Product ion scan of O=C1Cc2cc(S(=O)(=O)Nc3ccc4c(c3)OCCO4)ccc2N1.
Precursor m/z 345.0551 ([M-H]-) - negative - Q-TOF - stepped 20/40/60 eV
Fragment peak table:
strong (>30%): 345.0555 [C16H13N2O5S-] 317.0246 [C14H9N2O5S-]
medium (5-30%): 131.0382 [C8H5NO-] 132.0454 [C8H6NO-] 289.0291 [C13H9N2O4S-] 196.0073 [C8H6NO3S-] 158.0617 147.0335 194.9995 [C8H5NO3S-] 315.0449 [C15H11N2O4S-]
weak (<5%): 225.0671 183.0568 198.0559
